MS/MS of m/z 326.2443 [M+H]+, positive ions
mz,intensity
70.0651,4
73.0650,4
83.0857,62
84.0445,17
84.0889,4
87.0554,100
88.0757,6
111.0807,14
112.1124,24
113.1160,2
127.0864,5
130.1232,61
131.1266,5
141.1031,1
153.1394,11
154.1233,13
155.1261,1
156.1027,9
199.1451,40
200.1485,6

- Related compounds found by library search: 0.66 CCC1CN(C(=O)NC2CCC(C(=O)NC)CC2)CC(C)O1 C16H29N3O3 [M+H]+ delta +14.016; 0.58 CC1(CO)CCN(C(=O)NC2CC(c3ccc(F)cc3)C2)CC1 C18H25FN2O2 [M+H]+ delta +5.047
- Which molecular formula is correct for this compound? C17H31N3O3
- What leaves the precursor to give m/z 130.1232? C10H16N2O2
- SMILES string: CCC1CN(C(=O)NCCNC(=O)CC2CCCC2)CC(C)O1
- Which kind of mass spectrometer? Bruker timsTOF Pro 2
- Energy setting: 40 eV
- Collision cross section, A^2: 190.9
